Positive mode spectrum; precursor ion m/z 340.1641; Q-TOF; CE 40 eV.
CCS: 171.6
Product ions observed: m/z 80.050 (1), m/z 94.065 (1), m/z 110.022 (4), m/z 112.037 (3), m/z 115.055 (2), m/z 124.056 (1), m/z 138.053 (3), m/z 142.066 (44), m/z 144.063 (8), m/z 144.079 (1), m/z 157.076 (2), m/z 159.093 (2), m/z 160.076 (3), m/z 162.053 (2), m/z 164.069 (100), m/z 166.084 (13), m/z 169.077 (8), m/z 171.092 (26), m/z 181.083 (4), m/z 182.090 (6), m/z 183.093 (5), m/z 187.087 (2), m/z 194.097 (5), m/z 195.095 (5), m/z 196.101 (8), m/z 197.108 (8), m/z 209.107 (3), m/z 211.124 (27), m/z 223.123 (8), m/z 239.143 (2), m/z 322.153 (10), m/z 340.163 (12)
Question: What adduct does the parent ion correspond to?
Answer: [M+H]+
Question: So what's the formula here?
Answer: C17H20F3N3O
Question: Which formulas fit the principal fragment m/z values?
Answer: 322.153 C17H19F3N3+; 166.084 C7H11F3N+; 164.069 C7H9F3N+
Question: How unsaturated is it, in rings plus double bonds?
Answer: 8
Question: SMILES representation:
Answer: C(Nc1nc2ccccc2cc1CO)C1CCN(CC(F)(F)F)C1
